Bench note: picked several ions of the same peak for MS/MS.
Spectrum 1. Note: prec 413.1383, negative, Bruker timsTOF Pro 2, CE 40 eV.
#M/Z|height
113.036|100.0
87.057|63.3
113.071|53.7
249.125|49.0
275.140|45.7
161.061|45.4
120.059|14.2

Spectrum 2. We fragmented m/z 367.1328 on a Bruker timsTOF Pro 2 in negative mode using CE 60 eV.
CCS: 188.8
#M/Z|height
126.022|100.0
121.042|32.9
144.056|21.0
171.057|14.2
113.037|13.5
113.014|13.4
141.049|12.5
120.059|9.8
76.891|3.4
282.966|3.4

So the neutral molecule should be 368.1401 from 413.1383 as [M+HCOO]-, 368.1401 from 367.1328 as [M-H]-.
FORMULA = C17H24N2O5S
FRAGMENTS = from the [M+HCOO]- precursor, 275.140 C15H19N2O3-, 249.125 C13H17N2O3-, 113.071 C5H9N2O-, 113.036 C4H5N2O2-, 87.057 C3H7N2O-
SMILES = c1c(C)ccc(OC)c1CC(=O)NC(C)C(=O)N1CCS(=O)(=O)CC1
